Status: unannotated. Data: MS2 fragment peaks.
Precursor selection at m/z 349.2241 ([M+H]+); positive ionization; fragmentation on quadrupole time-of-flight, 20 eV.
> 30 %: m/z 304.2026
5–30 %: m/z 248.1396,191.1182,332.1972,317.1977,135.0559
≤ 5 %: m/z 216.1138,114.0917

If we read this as [M+H]+, the neutral should be 349.2241 - 1.0073 = 348.2168 Da.
22 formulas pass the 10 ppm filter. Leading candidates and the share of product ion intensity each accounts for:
C11H28N10OS 0.0 ppm, 64%
C18H28N4O3 +2.0 ppm, 100%
C12H29N8O2P +4.9 ppm, 24%
C14H24N10O +9.7 ppm, 16%
C18H28N4O3 was retained as the molecular formula: +2.0 ppm, RDBE 7, best fragment agreement.
Breaking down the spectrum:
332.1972 C18H26N3O3+, loss of ammonia (H3N)
317.1977 C17H25N4O2+, loss of methanol (CH4O)
304.2026 C17H26N3O2+, loss of formamide (or NH3 + CO) (CH3NO)
248.1396 C13H18N3O2+, loss of C5H11NO
191.1182 C11H15N2O+, loss of C7H14N2O2
Fragments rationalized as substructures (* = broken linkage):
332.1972 *C(=O)C1(COC)CCCN1C(=O)c1cc(C2CC2)n(C(C)(C)C)n1
317.1977 *CC1(C(N)=O)CCCN1C(=O)c1cc(C2CC2)n(C(C)(C)C)n1
304.2026 *C1(COC)CCCN1C(=O)c1cc(C2CC2)n(C(C)(C)C)n1
248.1396 *n1nc(C(=O)N2CCCC2(*)COC)cc1C1CC1
Identification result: 1-(1-tert-butyl-5-cyclopropyl-1H-pyrazole-3-carbonyl)-2-(methoxymethyl)pyrrolidine-2-carboxamide (C18H28N4O3) with SMILES COCC1(C(N)=O)CCCN1C(=O)c1cc(C2CC2)n(C(C)(C)C)n1.
Caveat: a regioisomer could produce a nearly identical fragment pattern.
